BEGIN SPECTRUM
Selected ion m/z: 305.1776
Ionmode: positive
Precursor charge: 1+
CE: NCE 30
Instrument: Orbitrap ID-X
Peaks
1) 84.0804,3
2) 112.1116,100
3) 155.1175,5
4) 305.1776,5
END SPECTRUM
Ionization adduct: [M+H]+. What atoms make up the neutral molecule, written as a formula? C16H21FN4O. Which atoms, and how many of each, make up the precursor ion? C16H22FN4O+. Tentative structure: CCN1CCCC1CNc1nnc(Cc2ccccc2F)o1.
